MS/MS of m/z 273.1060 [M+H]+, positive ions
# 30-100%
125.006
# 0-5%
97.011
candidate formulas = C15H16N2OS (+1.4 ppm), C14H21ClOS (-5.3 ppm), C15H13FN2O2 (+9.6 ppm); 31 CHNOPSFCl formulas within 10 ppm
formula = C15H16N2OS
fragments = 125.006 C6H5OS+; 97.011 C5H5S+
smiles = Cc1ccsc1C(=O)Nc1ccc2c(c1)CNCC2
instrument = Bruker timsTOF Pro 2
collision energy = 40 eV
ccs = 176.9
